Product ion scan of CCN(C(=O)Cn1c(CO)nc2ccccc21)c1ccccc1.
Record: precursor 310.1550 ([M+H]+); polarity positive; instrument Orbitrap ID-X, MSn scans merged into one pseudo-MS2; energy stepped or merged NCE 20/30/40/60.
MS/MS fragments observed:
51.023 ... 426; 65.038 ... 355; 77.038 ... 409; 79.054 ... 140; 92.049 ... 287; 95.049 ... 260; 106.065 ... 999; 134.096 ... 533; 145.076 ... 672; 263.105 ... 293; 292.145 ... 548; 310.155 ... 243
